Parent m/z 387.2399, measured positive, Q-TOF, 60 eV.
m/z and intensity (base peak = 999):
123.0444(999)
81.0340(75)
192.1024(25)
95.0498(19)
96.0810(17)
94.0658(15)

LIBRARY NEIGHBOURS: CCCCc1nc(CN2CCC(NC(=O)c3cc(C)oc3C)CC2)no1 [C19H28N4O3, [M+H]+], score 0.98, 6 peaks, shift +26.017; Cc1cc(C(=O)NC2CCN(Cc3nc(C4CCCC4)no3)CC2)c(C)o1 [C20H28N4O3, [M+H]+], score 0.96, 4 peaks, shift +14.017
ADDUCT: [M+H]+
NEUTRAL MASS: 386.2318
FORMULA: C21H30N4O3
RDBE: 9
SMILES: o1c(C)cc(C(=O)NC2CCN(Cc3noc(C4CCCCC4)n3)CC2)c1C
